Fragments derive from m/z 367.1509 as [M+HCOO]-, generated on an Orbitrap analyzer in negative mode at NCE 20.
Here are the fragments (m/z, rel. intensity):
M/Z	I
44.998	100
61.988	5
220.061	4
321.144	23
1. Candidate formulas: C16H22N2O5 (-0.5 ppm), C22H20F2 (-1.9 ppm), C11H23ClN6O3 (+2.1 ppm), C17H26N2S2 (-3.2 ppm), C17H18N6O (-4.7 ppm); 19 CHNOPSFCl formulas within 5 ppm
2. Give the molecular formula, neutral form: C16H22N2O5
3. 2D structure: CC(O)(CNC(=O)NC1CCOCC1)c1ccc2c(c1)OCO2
